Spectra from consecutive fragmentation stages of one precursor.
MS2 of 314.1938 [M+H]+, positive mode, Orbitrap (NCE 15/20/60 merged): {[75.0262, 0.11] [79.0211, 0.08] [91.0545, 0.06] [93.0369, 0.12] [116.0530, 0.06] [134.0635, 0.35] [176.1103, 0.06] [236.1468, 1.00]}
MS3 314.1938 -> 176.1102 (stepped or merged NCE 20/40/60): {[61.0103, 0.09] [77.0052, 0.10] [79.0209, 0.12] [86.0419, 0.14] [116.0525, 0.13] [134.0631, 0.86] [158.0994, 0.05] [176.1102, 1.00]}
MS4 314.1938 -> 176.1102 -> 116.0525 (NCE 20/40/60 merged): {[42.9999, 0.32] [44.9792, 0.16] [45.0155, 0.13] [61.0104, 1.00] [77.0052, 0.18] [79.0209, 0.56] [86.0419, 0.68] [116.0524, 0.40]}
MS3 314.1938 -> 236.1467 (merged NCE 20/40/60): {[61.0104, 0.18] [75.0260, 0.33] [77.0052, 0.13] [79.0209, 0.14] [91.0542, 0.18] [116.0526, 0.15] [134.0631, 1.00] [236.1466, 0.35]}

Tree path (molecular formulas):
C19H28NOSi+ -(C6H6)-> C13H22NOSi+
Q: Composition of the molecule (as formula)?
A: C19H27NOSi
Q: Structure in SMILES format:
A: CC(C)(C)[Si](OCCCN)(c1ccccc1)c1ccccc1
